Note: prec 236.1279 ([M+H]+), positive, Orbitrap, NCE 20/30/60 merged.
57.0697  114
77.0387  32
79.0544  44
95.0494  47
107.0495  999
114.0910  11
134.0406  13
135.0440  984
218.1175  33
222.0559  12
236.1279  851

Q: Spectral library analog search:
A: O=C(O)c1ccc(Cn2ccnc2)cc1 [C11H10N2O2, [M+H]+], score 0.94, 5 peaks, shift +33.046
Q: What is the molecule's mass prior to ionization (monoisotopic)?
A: 235.1208
Q: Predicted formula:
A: C13H17NO3
Q: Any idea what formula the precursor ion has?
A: C13H18NO3+
Q: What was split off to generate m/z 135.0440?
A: C5H11NO
Q: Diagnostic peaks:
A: 77.0387 = phenyl, 57.0697 = butyl cation
Q: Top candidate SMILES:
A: CC(C)(C)C(=O)NCc1ccc(C(=O)O)cc1
Q: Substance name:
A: 4-[(2,2-DIMETHYLPROPANAMIDO)METHYL]BENZOIC ACID
